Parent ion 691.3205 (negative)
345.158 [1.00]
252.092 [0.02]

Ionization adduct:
[2M-H]-
What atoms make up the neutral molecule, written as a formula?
C17H22N4O4
Instrument:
Bruker timsTOF Pro 2
Which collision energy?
20 eV
